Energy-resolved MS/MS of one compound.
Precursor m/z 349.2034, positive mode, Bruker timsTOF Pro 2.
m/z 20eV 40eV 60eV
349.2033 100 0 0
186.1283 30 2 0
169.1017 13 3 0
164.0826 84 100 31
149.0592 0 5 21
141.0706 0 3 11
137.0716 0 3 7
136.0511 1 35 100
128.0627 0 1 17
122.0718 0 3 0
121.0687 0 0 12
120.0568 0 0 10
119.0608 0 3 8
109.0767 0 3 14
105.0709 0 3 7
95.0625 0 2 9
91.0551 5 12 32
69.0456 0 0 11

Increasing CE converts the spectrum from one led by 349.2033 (C21H25N4O+) to one led by 136.0511 (C6H6N3O+).
Which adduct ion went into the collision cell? [M+H]+. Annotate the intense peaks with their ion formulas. 186.1283 C13H16N+, 169.1017 C13H13+, 164.0826 C8H10N3O+, 149.0592 C7H7N3O+, 141.0706 C11H9+, 136.0511 C6H6N3O+, 128.0627 C10H8+, 120.0568 C6H6N3+. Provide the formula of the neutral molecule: C21H24N4O. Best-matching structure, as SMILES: Cn1cc(NC(=O)N2C3C=C(c4ccccc4)CC2CC3)c(C2CC2)n1.
